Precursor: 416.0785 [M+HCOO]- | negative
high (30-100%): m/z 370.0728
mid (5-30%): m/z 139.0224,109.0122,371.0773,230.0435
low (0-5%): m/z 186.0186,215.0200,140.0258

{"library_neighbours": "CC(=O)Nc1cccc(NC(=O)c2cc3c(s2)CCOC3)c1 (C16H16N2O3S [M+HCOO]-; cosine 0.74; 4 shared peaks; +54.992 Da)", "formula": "C17H16F3NO3S", "fragments": "370.0728 C17H15F3NO3S-, 139.0224 C7H7OS-, 109.0122 C6H5S-", "smiles": "COc1ccc(CNC(=O)c2cc3c(s2)CCOC3)c(C(F)(F)F)c1", "name": "N-{[4-methoxy-2-(trifluoromethyl)phenyl]methyl}-4H,6H,7H-thieno[3,2-c]pyran-2-carboxamide", "instrument": "Bruker timsTOF Pro 2", "collision_energy": "20/40/60 eV combined", "ccs": "260.0"}
